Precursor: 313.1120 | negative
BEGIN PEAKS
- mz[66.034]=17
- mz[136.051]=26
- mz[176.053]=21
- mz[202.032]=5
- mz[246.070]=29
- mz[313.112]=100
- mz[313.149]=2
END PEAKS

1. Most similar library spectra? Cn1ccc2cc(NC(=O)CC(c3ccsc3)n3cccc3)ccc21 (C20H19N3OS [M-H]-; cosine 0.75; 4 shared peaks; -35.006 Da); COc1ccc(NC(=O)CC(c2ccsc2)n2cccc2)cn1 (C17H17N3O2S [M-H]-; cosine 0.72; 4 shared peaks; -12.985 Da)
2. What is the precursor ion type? [M-H]-
3. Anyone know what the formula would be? C16H18N4OS
4. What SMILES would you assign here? Cc1n[nH]c(C)c1NC(=O)CC(c1ccsc1)n1cccc1
5. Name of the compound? EiM08-39301
6. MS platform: Orbitrap ID-X
7. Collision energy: 20% (normalized)
